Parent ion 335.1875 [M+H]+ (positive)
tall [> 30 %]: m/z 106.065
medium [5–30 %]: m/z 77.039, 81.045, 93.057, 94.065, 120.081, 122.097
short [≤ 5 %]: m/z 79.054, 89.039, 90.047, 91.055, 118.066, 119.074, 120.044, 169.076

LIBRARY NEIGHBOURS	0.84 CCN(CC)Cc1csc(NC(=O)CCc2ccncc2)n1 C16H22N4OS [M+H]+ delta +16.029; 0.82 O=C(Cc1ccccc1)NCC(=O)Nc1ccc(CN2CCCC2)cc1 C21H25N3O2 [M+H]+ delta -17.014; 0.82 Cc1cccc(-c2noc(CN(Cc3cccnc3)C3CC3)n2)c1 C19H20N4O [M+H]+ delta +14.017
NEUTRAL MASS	334.1794
CANDIDATE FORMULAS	C20H22N4O (+2.6 ppm), C12H23F5N4O (+3.1 ppm), C16H27FO6 (+3.2 ppm), C17H26N4OS (-7.5 ppm); 31 CHNOPSFCl formulas within 10 ppm
FORMULA	C20H22N4O
FRAGMENTS	122.097 C8H12N+; 120.081 C8H10N+; 106.065 C7H8N+; 94.065 C6H8N+; 93.057 C6H7N+; 81.045 C4H5N2+; 79.054 C6H7+; 77.039 C6H5+
SMILES	CCN(C(=O)Cc1ccc(NCc2ncc[nH]2)cc1)c1ccccc1
INSTRUMENT	Bruker timsTOF Pro 2
COLLISION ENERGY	60 eV
CCS	183.1
